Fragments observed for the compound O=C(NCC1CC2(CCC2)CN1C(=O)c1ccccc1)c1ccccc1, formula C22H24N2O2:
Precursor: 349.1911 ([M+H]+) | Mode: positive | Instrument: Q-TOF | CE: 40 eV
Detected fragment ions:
# m/z (Th);Relative intensity;Annotation
105.034;100;C7H5O+
227.155;31;C15H19N2+
77.039;20;C6H5+
124.113;18;C8H14N+
228.139;16;C15H18NO+
145.076;16;C9H9N2+
79.054;12;C6H7+
146.061;9;C9H8NO+
107.086;8;C8H11+
199.123;8;C13H15N2+
122.060;6;C7H8NO+
118.066;6;C8H8N+
91.055;5;C7H7+
95.086;2;C7H11+
